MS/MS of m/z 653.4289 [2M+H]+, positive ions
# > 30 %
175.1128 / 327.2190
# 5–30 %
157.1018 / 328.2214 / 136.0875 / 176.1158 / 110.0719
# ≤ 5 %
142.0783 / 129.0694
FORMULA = C19H26N4O
FRAGMENTS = 327.2190 C19H27N4O+; 175.1128 C12H15O+; 157.1018 C12H13+; 136.0875 C7H10N3+; 110.0719 C5H8N3+
SMILES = CC(NC(=O)c1ccccc1CC(C)(C)C)c1nnc2n1CCC2
INSTRUMENT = Bruker timsTOF Pro 2
COLLISION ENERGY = 60 eV
CCS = 252.2
